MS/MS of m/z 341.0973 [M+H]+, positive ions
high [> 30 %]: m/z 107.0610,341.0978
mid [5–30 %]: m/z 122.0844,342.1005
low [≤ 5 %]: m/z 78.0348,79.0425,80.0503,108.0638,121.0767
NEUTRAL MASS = 340.0893
FORMULA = C15H17FN2O4S
FRAGMENTS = 122.0844 C7H10N2+
SMILES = CCN(c1cccnc1)S(=O)(=O)c1cc(OC)c(OC)cc1F
NAME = N-ethyl-2-fluoro-4,5-dimethoxy-N-(pyridin-3-yl)benzene-1-sulfonamide
INSTRUMENT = Bruker timsTOF Pro 2
COLLISION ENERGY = 20/40/60 eV combined
CCS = 177.7
